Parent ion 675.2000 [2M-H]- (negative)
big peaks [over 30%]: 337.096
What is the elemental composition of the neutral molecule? C16H19ClN2O4
Which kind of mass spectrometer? Bruker timsTOF Pro 2
CE: 20 eV
Collision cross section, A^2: 255.0
